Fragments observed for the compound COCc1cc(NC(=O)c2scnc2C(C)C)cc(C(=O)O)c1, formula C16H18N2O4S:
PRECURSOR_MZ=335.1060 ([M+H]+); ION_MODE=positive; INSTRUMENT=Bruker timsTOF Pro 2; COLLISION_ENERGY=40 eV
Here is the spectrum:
97.011 [274] 113.030 [199] 124.023 [277] 128.054 [247] 152.017 [999] 176.035 [825] 234.023 [161] 261.033 [197]
Ion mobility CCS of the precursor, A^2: 179.3
